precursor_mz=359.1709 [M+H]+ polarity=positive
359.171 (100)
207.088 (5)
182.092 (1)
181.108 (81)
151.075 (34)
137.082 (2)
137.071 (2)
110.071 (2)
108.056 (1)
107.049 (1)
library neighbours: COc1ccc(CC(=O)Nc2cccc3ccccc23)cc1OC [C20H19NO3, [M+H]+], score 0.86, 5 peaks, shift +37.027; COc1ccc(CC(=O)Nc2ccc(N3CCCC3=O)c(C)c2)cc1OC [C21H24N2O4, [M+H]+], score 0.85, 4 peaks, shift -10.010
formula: C18H22N4O4
precursor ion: C18H23N4O4+
smiles: COc1ccc(CC(=O)Nc2cc(N3CCOCC3)ncn2)cc1OC
instrument: Orbitrap ID-X
collision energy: merged NCE 20/45/60
